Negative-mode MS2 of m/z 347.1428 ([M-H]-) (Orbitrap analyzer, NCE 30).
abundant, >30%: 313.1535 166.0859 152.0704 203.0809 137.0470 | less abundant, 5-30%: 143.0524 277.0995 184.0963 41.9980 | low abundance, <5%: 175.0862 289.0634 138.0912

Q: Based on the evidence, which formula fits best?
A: C18H24N2O3S
Q: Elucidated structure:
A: CCC1SC(CC)C(=O)N(CC(=O)Nc2cccc(C)c2C)C1=O
